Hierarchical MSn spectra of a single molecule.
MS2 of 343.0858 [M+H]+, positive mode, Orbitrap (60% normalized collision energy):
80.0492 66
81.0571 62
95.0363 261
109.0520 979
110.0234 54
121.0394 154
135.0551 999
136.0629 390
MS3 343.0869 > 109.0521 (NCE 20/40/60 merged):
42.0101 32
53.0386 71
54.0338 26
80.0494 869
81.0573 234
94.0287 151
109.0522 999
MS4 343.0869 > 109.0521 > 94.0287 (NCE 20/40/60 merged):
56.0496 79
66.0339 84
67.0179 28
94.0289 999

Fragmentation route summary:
C16H15N4O3S+ -(C10H8N3O2S)-> C6H7NO+ -(CH3)-> C5H4NO+
1. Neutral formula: C16H14N4O3S
2. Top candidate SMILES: O=S(=O)(c1cnn(-c2ccccc2)c1)N1CCOc2ccncc21
